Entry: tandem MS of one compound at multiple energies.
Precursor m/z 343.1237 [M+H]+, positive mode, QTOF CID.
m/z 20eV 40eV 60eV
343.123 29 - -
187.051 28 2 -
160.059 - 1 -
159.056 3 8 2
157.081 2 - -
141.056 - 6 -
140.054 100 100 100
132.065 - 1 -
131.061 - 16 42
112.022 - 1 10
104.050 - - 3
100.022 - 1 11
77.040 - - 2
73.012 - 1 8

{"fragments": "187.051 C10H7N2O2+; 140.054 C7H10NS+; 131.061 C8H7N2+; 100.022 C4H6NS+", "formula": "C17H18N4O2S", "name": "N-[2-(4-methyl-1,3-thiazol-2-yl)propan-2-yl]-2-(2-oxo-1,2-dihydroquinoxalin-1-yl)acetamide", "smiles": "Cc1csc(C(C)(C)NC(=O)Cn2c(=O)cnc3ccccc32)n1"}
